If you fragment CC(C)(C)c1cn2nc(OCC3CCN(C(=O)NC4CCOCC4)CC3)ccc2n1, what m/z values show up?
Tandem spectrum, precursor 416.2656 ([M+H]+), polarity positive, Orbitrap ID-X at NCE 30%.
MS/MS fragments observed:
+++ [above 30% of base peak]: 98.096 [C6H12N+],192.113 [C10H14N3O+]
++ [5-30%]: 225.160 [C12H21N2O2+]
+ [below 5%]: 329.078,416.265 [C22H34N5O3+]
